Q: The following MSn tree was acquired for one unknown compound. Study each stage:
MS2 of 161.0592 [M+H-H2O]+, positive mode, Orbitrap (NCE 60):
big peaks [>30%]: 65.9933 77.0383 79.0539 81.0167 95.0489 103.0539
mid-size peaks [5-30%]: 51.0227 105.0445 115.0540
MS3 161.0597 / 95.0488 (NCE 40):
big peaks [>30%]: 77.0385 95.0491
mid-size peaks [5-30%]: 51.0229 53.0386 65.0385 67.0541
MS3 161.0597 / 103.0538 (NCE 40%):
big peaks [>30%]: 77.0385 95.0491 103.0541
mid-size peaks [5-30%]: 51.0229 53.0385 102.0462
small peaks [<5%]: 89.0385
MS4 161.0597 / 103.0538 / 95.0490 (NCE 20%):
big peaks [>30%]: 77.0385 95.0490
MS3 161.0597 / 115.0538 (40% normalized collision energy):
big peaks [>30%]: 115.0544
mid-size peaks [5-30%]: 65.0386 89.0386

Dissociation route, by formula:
C10H9O2+, minus C4H2O gives C6H7O+
C10H9O2+, minus C2H2O2 gives C8H7+
C10H9O2+, minus CH2O2 gives C9H7+
{"formula": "C10H10O3", "smiles": "CC1COc2c(C(=O)O)cccc21"}
